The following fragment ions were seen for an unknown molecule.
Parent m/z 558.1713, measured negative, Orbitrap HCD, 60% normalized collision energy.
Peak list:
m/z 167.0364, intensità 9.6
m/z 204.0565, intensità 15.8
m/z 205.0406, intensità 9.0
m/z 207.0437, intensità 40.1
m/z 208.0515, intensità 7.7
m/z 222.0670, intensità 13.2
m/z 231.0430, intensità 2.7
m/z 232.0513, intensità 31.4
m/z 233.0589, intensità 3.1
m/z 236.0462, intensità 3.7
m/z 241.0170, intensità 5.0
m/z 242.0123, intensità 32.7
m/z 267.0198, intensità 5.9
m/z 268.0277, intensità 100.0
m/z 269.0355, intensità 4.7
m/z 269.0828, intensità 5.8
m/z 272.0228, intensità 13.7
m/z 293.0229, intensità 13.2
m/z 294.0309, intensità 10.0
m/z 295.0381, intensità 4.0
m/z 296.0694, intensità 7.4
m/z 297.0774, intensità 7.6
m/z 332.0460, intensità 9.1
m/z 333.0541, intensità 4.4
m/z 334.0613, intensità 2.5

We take [M-H]-, so the intact neutral weighs 558.1713 + 1.0073 = 559.1786 Da.
Of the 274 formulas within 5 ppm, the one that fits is C30H27ClFN5O3 (-0.1 ppm, RDBE 19).
MS2 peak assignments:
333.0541 C18H10ClN4O-, loss of C12H16FNO2
297.0774 C18H9N4O-, loss of C12H17ClFNO2
232.0513 C14H6N3O-, loss of C16H20ClFN2O2
222.0670 C13H8N3O-, loss of C17H18ClFN2O2
208.0515 C12H6N3O-, loss of C18H20ClFN2O2
205.0406 C13H5N2O-, loss of C17H21ClFN3O2
204.0565 C13H6N3-, loss of C17H20ClFN2O3
Identified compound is Epertinib; C30H27ClFN5O3; c1(COc2ccc(Nc3ncnc4ccc(C(C#CC)=NOCC5COCCN5)cc34)cc2Cl)cccc(F)c1
